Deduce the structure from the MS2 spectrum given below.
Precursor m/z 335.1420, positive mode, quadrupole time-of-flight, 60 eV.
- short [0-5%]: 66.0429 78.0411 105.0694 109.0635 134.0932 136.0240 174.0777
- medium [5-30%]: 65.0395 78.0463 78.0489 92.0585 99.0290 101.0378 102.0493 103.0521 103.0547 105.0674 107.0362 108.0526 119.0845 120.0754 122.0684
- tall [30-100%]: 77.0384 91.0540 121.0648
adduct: [M+H]+
formula: C17H22N2O3S
smiles: CNS(=O)(=O)c1cccc(C(C)NCc2cccc(OC)c2)c1
name: 3-(1-{[(3-methoxyphenyl)methyl]amino}ethyl)-N-methylbenzene-1-sulfonamide
